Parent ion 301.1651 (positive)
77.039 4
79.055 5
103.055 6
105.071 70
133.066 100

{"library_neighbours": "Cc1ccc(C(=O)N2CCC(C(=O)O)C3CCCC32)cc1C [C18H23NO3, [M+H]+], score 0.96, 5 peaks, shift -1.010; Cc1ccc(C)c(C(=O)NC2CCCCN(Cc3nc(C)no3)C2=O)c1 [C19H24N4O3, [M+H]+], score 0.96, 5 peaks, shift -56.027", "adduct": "[M+H]+", "candidate_formulas": "C13H26F2O3S (+2.5 ppm), C16H20N4O2 (-2.7 ppm), C14H19F3N4 (+5.5 ppm); 26 CHNOPSFCl formulas within 10 ppm", "formula": "C16H20N4O2", "rdbe": "9", "smiles": "C1CC(c2nc(=O)[nH][nH]2)CCN1C(=O)c1cccc(C)c1C", "instrument": "Bruker timsTOF Pro 2", "collision_energy": "40 eV", "ccs": "175.3"}
